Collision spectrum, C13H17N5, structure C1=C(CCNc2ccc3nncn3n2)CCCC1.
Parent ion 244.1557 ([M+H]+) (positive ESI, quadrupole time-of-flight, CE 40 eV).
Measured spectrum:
strong (>30%): 148.0627 121.0516
medium (5-30%): 136.0627 244.1570
weak (<5%): 120.0439 94.0409 216.1247 81.0708
CCS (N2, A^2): 162.7
